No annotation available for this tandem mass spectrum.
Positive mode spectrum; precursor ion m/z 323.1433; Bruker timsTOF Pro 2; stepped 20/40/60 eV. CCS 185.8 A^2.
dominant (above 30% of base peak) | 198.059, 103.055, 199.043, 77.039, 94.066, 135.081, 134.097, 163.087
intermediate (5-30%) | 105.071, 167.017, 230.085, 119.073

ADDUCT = [M+H]+
FORMULA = C16H22N2O3S
RDBE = 7
NAME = N-(1-cyano-1-cyclopropylethyl)-4-(2-methoxyethyl)-N-methylbenzene-1-sulfonamide
SMILES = COCCc1ccc(S(=O)(=O)N(C)C(C)(C#N)C2CC2)cc1
